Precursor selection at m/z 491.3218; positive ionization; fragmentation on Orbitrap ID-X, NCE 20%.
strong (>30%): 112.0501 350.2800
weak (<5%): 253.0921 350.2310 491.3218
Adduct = [M+H]+
Formula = C26H42N4O5
Name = Sapacitabine
Smiles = CCCCCCCCCCCCCCCC(=O)Nc1ccn(C2OC(CO)C(O)C2C#N)c(=O)n1
